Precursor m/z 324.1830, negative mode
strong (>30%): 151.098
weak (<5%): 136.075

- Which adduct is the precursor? [M-H]-
- Provide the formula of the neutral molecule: C18H23N5O
- Moieties: urea, benzene ring
- Exam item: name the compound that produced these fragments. rac-1-[3-(dimethylamino)-6-methylpyridazin-4-yl]-3-[(1R,2S)-1-methyl-2,3-dihydro-1H-inden-2-yl]urea
- What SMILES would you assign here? c1(NC(=O)NC2Cc3ccccc3C2C)cc(C)nnc1N(C)C
- Instrument: Orbitrap ID-X
- Which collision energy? NCE 30
